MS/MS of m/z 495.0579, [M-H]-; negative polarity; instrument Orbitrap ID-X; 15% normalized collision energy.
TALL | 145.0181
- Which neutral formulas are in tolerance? C13H18F6O13 (0.0 ppm), C15H18F2N6O7S2 (+1.1 ppm), C18H9FN10O7 (+2.4 ppm), C14H15ClF2N8O8 (-3.6 ppm), C19H17ClN4O10 (+3.7 ppm); 297 CHNOPSFCl formulas within 5 ppm
- Which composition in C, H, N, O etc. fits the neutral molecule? C15H18F2N6O7S2
- Parent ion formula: C15H17F2N6O7S2-
- How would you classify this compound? Amino acids, peptides, and analogues
- Canonical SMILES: COC1(NC(=O)CSC(F)F)C(=O)N2C(C(=O)O)=C(CSc3nnnn3CCO)COC21
- Identify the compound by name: Flomoxef
